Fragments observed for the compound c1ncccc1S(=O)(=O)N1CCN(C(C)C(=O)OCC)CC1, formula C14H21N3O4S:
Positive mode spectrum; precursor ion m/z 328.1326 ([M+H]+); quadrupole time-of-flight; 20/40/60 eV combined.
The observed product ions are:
m/z:70.066, int:9, id:C4H8N+ / m/z:84.069, int:8, id:C4H8N2+ / m/z:84.081, int:13, id:C5H10N+ / m/z:97.076, int:13 / m/z:109.076, int:4, id:C6H9N2+ / m/z:111.092, int:9, id:C6H11N2+ / m/z:112.100, int:8, id:C6H12N2+ / m/z:113.108, int:77, id:C6H13N2+ / m/z:183.113, int:12, id:C9H15N2O2+ / m/z:254.096, int:100, id:C11H16N3O2S+ / m/z:256.094, int:7 / m/z:328.133, int:92, id:C14H22N3O4S+
CCS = 176.2
